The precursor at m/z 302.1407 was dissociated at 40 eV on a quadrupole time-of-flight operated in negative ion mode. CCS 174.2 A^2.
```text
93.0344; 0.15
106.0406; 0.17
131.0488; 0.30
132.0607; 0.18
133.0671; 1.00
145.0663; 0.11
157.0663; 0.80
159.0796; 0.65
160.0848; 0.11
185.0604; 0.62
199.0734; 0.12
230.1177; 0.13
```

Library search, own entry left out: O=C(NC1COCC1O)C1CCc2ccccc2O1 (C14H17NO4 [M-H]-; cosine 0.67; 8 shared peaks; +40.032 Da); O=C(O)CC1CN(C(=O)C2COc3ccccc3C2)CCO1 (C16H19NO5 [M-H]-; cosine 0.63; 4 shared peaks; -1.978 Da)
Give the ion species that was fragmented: [M-H]-
Monoisotopic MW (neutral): 303.1471
Which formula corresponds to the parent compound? C17H21NO4
Exercise: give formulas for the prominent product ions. 230.1177 C14H16NO2-; 185.0604 C12H9O2-; 159.0796 C11H11O-; 157.0663 C11H9O-; 133.0671 C9H9O-; 131.0488 C9H7O-; 106.0406 C7H6O-; 93.0344 C6H5O-
Suggested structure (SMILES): CC(C)N(CC(=O)O)C(=O)C1CC12CCOc1ccccc12
